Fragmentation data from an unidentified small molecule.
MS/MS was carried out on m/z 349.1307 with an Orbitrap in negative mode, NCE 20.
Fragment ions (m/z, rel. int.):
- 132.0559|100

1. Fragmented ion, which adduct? [M-H]-
2. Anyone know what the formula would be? C19H18N4O3
3. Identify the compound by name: N-(2-ethoxyphenyl)-4-oxo-1,2,3,4-tetrahydropyrimido[1,2-a]benzimidazole-2-carboxamide
4. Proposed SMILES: CCOc1ccccc1NC(=O)C1CC(=O)n2c(nc3ccccc32)N1
